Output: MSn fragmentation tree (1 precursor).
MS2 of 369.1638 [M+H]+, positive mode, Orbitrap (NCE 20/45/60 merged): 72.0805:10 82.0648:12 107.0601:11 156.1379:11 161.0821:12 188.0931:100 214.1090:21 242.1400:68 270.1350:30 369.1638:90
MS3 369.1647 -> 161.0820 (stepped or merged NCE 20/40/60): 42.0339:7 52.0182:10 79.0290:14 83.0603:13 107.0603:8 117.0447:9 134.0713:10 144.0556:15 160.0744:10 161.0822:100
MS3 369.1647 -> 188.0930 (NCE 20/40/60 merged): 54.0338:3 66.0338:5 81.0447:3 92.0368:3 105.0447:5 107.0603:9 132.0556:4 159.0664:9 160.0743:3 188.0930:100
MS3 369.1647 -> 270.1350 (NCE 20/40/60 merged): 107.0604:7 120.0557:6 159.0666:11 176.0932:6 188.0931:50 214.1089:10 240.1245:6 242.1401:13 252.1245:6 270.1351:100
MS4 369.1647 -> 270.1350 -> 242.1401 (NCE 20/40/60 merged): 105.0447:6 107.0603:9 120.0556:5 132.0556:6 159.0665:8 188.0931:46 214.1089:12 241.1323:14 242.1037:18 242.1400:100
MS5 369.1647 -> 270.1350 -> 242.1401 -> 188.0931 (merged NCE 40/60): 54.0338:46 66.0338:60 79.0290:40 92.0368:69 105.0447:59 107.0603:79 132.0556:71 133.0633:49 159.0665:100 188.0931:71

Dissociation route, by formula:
C16H20F3N6O+ -(C8H11F3N2O)-> C8H9N4+
C16H20F3N6O+ -(C7H10F3NO)-> C9H10N5+
C16H20F3N6O+ -(C2H4F3N)-> C14H16N5O+ -(CO)-> C13H16N5+ -(C4H6)-> C9H10N5+
Which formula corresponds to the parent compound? C16H19F3N6O. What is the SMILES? Cn1nccc1-c1ccc(N2CCC(C(=O)NCC(F)(F)F)CC2)nn1.
